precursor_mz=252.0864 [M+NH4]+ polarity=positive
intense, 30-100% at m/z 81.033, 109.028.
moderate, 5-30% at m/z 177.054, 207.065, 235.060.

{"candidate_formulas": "C10H12F2O2S (-0.1 ppm), C12H10O5 (-1.1 ppm), C7H11ClN4O3 (+2.6 ppm); 9 CHNOPSFCl formulas within 5 ppm", "formula": "C12H10O5", "fragments": "235.060 C12H11O5+; 207.065 C11H11O4+; 177.054 C10H9O3+; 109.028 C6H5O2+; 81.033 C5H5O+", "neutral_losses": "H3N (ammonia from the adduct) to 235.060", "groups": "aldehyde, furan", "smiles": "O=Cc1ccc(COCc2ccc(C=O)o2)o1", "name": "Cirsiumaldehyde", "instrument": "Orbitrap ID-X", "collision_energy": "NCE 20"}
